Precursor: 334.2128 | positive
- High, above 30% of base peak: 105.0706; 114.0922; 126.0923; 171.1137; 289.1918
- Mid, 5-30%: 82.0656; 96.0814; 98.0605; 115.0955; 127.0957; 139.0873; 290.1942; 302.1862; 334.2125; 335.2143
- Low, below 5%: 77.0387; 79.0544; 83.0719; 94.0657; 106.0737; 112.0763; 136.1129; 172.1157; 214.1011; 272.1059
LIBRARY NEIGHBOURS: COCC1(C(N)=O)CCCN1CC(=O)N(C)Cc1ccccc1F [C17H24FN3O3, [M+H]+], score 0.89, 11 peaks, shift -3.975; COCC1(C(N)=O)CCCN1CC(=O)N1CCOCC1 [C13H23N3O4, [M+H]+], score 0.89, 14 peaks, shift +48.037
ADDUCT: [M+H]+
FORMULA: C18H27N3O3
SMILES: COCC1(C(N)=O)CCCN1CC(=O)N(C)Cc1ccccc1C
NAME: 2-(methoxymethyl)-1-({methyl[(2-methylphenyl)methyl]carbamoyl}methyl)pyrrolidine-2-carboxamide
INSTRUMENT: Bruker timsTOF Pro 2
COLLISION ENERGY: stepped 20/40/60 eV
CCS: 178.1
